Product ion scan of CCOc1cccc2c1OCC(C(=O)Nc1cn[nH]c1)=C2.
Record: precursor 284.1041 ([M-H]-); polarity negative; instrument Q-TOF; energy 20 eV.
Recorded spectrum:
108.021|46[C4H2N3O-] 146.037|34[C7H4N3O-] 147.045|45[C9H7O2-] 175.076|100[C11H11O2-] 230.078|3 254.056|40[C13H8N3O3-] 255.065|31[C13H9N3O3-] 256.072|13[C13H10N3O3-] 257.093|2[C14H13N2O3-] 284.105|37[C15H14N3O3-]
Ion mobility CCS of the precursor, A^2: 171.4
